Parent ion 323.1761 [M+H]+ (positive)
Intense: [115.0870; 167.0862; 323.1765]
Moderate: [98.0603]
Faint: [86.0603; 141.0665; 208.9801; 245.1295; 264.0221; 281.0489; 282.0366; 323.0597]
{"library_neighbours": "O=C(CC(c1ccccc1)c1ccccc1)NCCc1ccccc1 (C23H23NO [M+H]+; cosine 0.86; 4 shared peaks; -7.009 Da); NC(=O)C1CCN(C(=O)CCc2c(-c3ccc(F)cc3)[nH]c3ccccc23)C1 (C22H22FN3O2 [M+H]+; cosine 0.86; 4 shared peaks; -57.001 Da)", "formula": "C20H22N2O2", "precursor_ion": "C20H23N2O2+", "fragments": "167.0862 C13H11+; 115.0870 C5H11N2O+; 98.0603 C5H8NO+", "smiles": "NC(=O)C1CCN(C(=O)CC(c2ccccc2)c2ccccc2)C1", "instrument": "Bruker timsTOF Pro 2", "collision_energy": "20 eV", "ccs": "179.8"}
